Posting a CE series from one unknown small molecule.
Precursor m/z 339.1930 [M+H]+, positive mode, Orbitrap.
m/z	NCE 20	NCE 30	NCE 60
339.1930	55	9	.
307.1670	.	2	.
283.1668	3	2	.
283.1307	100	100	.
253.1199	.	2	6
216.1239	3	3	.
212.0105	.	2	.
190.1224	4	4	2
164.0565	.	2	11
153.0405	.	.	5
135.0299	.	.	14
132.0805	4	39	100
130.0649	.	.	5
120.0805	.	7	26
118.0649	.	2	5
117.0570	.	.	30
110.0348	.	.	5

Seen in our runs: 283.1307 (C14H15N6O+) tops the low-energy scan, 132.0805 (C9H10N+) tops the high-energy scan.
- Which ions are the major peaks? 283.1307 C14H15N6O+, 164.0565 C6H6N5O+, 135.0299 C5H3N4O+, 132.0805 C9H10N+, 120.0805 C8H10N+, 117.0570 C8H7N+
- Suggest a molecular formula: C18H22N6O
- Resolved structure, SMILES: CC(C)(C)n1ncc2c(=O)[nH]c(N3CCC(c4ccccn4)C3)nc21
